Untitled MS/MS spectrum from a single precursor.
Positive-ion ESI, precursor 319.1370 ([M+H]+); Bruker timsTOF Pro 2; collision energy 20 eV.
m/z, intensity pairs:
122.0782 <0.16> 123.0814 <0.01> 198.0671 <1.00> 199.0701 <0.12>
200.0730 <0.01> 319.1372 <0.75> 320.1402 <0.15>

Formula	C16H16F2N4O
Smiles	O=C(Nc1cnc(-c2ccccc2)nc1)N1CCCC1C(F)F
